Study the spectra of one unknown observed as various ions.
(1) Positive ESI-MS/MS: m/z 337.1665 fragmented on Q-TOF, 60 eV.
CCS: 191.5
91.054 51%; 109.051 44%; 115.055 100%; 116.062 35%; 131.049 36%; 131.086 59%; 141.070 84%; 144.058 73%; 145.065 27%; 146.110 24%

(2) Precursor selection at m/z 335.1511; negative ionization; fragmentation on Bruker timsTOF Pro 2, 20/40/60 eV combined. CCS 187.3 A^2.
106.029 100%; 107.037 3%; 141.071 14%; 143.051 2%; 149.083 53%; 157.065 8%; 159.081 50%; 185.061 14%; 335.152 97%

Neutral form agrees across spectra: 336.1592 from 337.1665 as [M+H]+, 336.1584 from 335.1511 as [M-H]-.
What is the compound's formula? C19H20N4O2. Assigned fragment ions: from the [M-H]- precursor, 185.061 C12H9O2-, 159.081 C11H11O-, 149.083 C7H9N4-, 141.071 C11H9-, 106.029 C6H4NO-. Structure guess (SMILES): CC(C)n1cc(C#N)c(NC(=O)C2CC23CCOc2ccccc23)n1.
